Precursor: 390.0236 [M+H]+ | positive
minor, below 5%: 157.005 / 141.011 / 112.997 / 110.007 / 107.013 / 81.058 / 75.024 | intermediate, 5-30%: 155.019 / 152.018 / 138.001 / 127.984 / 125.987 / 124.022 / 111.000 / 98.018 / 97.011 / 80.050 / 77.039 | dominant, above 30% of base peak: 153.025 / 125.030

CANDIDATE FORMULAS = C21H6ClF2N3O (-1.1 ppm), C15H16ClNO5S2 (+1.2 ppm), C8H16ClF3N3O5PS (-6.6 ppm), C19H7F4NO2S (+7.6 ppm), C15H9Cl2N7O2 (-8.1 ppm); 190 CHNOPSFCl formulas within 10 ppm
FORMULA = C15H16ClNO5S2
FRAGMENTS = 153.025 C7H7NOS+, 138.001 C6H4NOS+, 125.030 C6H7NS+
SMILES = C(=O)(OC)c1c(NS(=O)(=O)c2ccc(OC)c(Cl)c2)sc(C)c1C
NAME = methyl 2-(3-chloro-4-methoxybenzenesulfonamido)-4,5-dimethylthiophene-3-carboxylate
INSTRUMENT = Bruker timsTOF Pro 2
COLLISION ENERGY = 60 eV
CCS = 180.7
